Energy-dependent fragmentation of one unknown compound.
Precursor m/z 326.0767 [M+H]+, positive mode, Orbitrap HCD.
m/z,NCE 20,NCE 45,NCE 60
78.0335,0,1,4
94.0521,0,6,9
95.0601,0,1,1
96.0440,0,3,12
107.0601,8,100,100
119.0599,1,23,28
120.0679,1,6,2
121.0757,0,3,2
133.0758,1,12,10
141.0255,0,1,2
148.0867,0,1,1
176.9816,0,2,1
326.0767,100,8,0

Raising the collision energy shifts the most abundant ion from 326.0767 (C14H14F2N3O2S+) to 107.0601 (C6H7N2+).
Q: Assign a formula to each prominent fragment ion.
133.0758 C8H9N2+, 119.0599 C7H7N2+, 107.0601 C6H7N2+
Chemical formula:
C14H13F2N3O2S
Putative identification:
3,5-difluoro-N-[1-(pyridin-2-yl)azetidin-3-yl]benzene-1-sulfonamide
Putative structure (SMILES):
O=S(=O)(NC1CN(c2ccccn2)C1)c1cc(F)cc(F)c1
